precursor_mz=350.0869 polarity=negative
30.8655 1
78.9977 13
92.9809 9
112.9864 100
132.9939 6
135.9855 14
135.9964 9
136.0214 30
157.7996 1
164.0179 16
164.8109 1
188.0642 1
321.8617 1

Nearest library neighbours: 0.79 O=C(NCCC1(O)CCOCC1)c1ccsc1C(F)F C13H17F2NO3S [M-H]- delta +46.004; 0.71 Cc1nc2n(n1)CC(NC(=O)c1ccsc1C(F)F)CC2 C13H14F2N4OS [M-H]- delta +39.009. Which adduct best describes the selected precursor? [M+HCOO]-. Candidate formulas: C10H15F4NO5 (+0.2 ppm), C13H17F2NO3S (-3.4 ppm), C11H11F4N5O (-4.2 ppm), C7H15F3N5O3P (+7.3 ppm), C8H13ClFN9O (-9.4 ppm); 48 CHNOPSFCl formulas within 10 ppm. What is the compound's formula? C13H17F2NO3S. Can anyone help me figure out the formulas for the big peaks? 164.0179 C8H6NOS-; 112.9864 C5H2FS-; 92.9809 C5HS-. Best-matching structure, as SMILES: C1CCC(O)(CCNC(=O)c2ccsc2C(F)F)CO1. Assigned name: 2-(difluoromethyl)-N-[2-(3-hydroxyoxan-3-yl)ethyl]thiophene-3-carboxamide. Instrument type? Bruker timsTOF Pro 2. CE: 60 eV.
